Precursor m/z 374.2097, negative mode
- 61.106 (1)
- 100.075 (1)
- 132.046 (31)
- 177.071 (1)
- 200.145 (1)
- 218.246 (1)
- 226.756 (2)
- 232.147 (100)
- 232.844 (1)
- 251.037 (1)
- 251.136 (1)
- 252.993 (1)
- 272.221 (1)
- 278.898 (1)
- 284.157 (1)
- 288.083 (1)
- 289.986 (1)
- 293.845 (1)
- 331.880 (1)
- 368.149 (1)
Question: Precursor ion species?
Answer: [M-H]-
Question: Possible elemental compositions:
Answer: C17H30FN3O5 (+0.1 ppm), C20H29N3O4 (+3.1 ppm), C12H28F3N7O3 (-9.6 ppm); 39 CHNOPSFCl formulas within 10 ppm
Question: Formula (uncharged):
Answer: C20H29N3O4
Question: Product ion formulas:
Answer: 232.147 C13H18N3O-; 132.046 C8H6NO-
Question: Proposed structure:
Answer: c1(NC(=O)C(C(=O)O)C(C)(C)C)cccc(CC(=O)N2CCN(C)CC2)c1
Question: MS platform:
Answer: Bruker timsTOF Pro 2
Question: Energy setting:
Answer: 20/40/60 eV combined
Question: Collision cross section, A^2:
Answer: 274.7
